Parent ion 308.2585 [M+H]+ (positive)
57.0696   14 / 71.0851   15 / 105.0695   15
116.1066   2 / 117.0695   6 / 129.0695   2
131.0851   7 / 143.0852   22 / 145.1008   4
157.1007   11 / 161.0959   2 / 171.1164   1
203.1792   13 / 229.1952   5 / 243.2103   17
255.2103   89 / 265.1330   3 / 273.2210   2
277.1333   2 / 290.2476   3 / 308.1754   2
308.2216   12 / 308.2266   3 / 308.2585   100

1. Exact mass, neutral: 307.2511
2. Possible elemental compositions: C19H33NO2 (+0.3 ppm), C14H34ClN5 (+3.1 ppm), C16H34FNO3 (-3.4 ppm); 4 CHNOPSFCl formulas within 5 ppm
3. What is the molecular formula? C19H33NO2
4. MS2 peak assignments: 255.2103 C19H27+, 243.2103 C18H27+, 143.0852 C11H11+, 105.0695 C8H9+, 71.0851 C5H11+
5. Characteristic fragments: 57.0696 = butyl cation
6. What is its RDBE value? 4
7. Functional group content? alcohol, primary amine, benzene ring, long alkyl chain
8. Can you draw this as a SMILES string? CCCCCCCCc1ccc(CCC(N)(CO)CO)cc1
9. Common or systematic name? Fingolimod
10. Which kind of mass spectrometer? Orbitrap ID-X
11. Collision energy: NCE 20
